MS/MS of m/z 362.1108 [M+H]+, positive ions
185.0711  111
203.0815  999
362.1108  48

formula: C18H14F3N3O2
precursor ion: C18H15F3N3O2+
fragments: 185.0711 C11H9N2O+
name: N-[4-(difluoromethoxy)-3-fluorophenyl]-5-methyl-1-phenyl-1H-pyrazole-3-carboxamide
smiles: Cc1cc(C(=O)Nc2ccc(OC(F)F)c(F)c2)nn1-c1ccccc1
instrument: Orbitrap ID-X
collision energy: NCE 15%
